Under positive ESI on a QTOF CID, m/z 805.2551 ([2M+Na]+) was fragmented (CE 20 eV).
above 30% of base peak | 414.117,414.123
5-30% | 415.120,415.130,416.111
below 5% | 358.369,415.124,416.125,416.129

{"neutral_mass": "391.1314", "formula": "C17H21N5O4S", "rdbe": "10"}
